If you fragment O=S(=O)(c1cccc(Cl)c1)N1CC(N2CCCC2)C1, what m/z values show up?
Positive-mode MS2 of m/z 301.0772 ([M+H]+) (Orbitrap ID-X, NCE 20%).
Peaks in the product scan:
+++ (over 30%)	301.0771 [C13H18ClN2O2S+]
++ (5 to 30%)	84.0803 [C5H10N+] 98.0959 [C6H12N+] 110.0959 [C7H12N+]
+ (up to 5%)	174.9613 [C6H4ClO2S+] 230.0034 [C9H9ClNO2S+]
